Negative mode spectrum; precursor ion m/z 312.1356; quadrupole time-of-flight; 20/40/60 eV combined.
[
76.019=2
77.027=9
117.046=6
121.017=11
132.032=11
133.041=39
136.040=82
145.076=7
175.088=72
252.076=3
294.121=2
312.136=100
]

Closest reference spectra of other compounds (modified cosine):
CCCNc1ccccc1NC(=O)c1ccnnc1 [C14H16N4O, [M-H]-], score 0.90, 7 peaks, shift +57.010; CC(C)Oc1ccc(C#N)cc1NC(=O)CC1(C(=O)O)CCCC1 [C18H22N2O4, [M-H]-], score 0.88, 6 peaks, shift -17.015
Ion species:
[M-H]-
Formulas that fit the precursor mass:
C17H19N3O3 (+0.8 ppm), C15H21F2N3S (+1.4 ppm), C17H19F4N (-7.9 ppm), C12H25F2N3S2 (-9.3 ppm); 36 CHNOPSFCl formulas within 10 ppm
Give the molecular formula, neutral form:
C17H19N3O3
Determine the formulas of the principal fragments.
175.088 C10H11N2O-; 136.040 C7H6NO2-; 133.041 C7H5N2O-
Rings/DBs:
10
Molecular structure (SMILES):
CCCNc1ccccc1NC(=O)c1ccc(C(=O)OC)nc1
